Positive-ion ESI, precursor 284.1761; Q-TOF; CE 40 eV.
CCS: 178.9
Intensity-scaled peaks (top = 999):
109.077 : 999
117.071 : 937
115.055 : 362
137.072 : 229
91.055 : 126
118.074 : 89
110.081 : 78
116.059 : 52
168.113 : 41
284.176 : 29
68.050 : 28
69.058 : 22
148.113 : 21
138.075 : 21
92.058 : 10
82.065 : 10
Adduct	[M+H]+
Neutral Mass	283.1685
Precursor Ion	C17H22N3O+
Fragments	137.072 C7H9N2O+; 117.071 C9H9+; 115.055 C9H7+; 109.077 C6H9N2+; 91.055 C7H7+
Diagnostic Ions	91.055 = benzyl/tropylium
Formula	C17H21N3O
Rdbe	9
Groups	amide; benzene ring; pyrazole
Name	N-(2,3-dihydro-1H-inden-2-yl)-2-(3,5-dimethyl-1H-pyrazol-4-yl)-N-methylacetamide
Smiles	Cc1n[nH]c(C)c1CC(=O)N(C)C1Cc2ccccc2C1
